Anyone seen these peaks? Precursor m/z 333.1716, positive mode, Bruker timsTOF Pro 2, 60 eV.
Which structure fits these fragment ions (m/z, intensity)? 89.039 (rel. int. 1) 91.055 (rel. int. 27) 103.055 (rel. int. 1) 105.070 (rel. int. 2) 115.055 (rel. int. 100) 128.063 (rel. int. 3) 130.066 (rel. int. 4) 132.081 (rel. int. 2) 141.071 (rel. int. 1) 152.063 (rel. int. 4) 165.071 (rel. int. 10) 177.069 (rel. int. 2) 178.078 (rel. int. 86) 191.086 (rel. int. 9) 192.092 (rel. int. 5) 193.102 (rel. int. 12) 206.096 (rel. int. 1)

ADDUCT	[M+H]+
NEUTRAL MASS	332.1637
PRECURSOR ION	C20H21N4O+
FRAGMENTS	193.102 C15H13+, 191.086 C15H11+, 178.078 C14H10+, 165.071 C13H9+, 130.066 C9H8N+, 115.055 C9H7+, 91.055 C7H7+
DIAGNOSTIC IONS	91.055 = benzyl/tropylium
FORMULA	C20H20N4O
RDBE	13
GROUPS	amide; benzene ring
SMILES	O=C(CCn1cncn1)N1Cc2ccccc2C(c2ccccc2)C1
